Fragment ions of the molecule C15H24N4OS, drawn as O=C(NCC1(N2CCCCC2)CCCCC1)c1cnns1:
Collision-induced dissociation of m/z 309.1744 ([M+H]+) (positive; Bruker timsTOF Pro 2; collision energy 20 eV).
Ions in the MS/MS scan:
m/z,Abund
281.169,999
309.175,725
86.096,508
196.080,380
224.086,73
179.053,71
283.167,71
163.099,60
Collision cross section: 172.3
